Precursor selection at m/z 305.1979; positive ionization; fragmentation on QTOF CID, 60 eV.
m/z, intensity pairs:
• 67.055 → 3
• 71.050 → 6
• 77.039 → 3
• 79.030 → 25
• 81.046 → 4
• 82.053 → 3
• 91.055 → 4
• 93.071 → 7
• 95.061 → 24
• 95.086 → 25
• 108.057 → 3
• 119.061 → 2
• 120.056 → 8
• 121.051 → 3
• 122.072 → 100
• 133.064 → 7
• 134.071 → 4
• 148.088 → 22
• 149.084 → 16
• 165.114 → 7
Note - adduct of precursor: [M+H]+
What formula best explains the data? C16H24N4O2
Which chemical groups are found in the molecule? amide; aniline nitrogen; piperazine
Molecular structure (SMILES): C1COC(CC)C(C(=O)N2CCN(c3cnccn3)CC2)C1
